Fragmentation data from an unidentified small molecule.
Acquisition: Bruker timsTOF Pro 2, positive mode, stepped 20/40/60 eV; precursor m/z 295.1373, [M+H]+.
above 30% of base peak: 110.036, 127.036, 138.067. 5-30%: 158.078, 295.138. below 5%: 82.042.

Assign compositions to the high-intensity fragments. 158.078 C8H10F2N+; 138.067 C6H8N3O+; 127.036 C7H5F2+; 110.036 C4H4N3O+. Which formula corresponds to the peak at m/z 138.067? C6H8N3O+. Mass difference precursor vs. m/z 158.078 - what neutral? C6H7N3O. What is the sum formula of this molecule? C14H16F2N4O. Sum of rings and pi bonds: 8. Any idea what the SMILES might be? CCn1cc(NC(=O)N(C)Cc2ccc(F)cc2F)cn1.
